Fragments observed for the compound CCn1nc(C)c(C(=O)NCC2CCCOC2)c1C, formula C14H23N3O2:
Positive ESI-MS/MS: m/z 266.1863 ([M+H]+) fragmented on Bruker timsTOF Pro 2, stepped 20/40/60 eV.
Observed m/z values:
97.077: 0.16 [C5H9N2+]
122.048: 0.03 [C6H6N2O+]
123.056: 0.61 [C6H7N2O+]
125.108: 0.57 [C7H13N2+]
151.088: 1.00 [C8H11N2O+]
266.187: 0.66 [C14H24N3O2+]
Collision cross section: 166.6
